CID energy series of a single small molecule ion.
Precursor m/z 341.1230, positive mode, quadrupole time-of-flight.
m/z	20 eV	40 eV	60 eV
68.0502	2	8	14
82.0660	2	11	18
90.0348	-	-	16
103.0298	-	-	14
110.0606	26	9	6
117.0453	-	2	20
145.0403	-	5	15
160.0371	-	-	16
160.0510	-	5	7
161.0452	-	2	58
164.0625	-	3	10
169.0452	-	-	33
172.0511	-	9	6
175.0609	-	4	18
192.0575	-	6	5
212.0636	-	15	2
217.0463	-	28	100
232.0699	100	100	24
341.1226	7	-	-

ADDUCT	[M+H]+
FRAGMENTS	232.0699 C9H9F3N3O+, 82.0660 C5H8N+, 68.0502 C4H6N+
FORMULA	C15H15F3N4O2
SMILES	Cc1cc(C(F)(F)F)c2c(=O)n(Cc3c(C)noc3C)n(C)c2n1
